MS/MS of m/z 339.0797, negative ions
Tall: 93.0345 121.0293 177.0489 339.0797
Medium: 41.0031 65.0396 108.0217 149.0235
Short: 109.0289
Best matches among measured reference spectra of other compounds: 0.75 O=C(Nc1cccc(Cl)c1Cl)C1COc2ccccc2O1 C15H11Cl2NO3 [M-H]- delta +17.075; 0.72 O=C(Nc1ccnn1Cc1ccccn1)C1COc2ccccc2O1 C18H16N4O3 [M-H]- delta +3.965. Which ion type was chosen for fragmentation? [M-H]-. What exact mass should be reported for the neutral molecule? 340.0882. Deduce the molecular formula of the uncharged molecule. C18H16N2O3S. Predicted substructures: amide; benzene ring; thiazole. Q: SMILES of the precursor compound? CCc1cccc2sc(NC(=O)C3COc4ccccc4O3)nc12. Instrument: Orbitrap ID-X, MSn scans merged into one pseudo-MS2. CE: NCE 20/30/40/60 merged.
